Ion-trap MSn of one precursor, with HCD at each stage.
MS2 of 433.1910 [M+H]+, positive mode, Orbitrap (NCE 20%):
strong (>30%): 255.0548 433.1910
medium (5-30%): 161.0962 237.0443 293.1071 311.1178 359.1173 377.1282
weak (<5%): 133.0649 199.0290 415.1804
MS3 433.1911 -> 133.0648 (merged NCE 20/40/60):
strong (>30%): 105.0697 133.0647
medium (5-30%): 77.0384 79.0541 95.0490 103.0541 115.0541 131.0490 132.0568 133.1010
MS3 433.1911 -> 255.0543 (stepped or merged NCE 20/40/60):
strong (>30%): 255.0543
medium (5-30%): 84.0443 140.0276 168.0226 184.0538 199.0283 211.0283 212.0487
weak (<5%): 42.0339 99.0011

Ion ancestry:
C21H29N4O4S+ -(C12H20N4O3S)-> C9H9O+
C21H29N4O4S+ -(C12H18O)-> C9H11N4O3S+
- What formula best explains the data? C21H28N4O4S
- Assigned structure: CCc1ccc(OCC(O)Cn2c(SC(C)CC)nc3c2c(=O)[nH]c(=O)n3C)cc1
